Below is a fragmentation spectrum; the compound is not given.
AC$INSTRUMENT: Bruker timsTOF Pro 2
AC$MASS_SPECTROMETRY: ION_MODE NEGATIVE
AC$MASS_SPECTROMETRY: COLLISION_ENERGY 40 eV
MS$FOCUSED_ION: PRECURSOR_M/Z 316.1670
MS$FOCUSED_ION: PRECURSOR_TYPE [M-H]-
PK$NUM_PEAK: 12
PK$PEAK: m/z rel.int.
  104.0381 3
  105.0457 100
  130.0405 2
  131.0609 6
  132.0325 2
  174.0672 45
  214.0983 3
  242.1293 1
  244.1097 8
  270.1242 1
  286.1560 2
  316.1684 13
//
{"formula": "C17H23N3O3", "smiles": "CCOC1CC(NC(=O)c2cc(C#N)[nH]c2C)C12CCOCC2"}
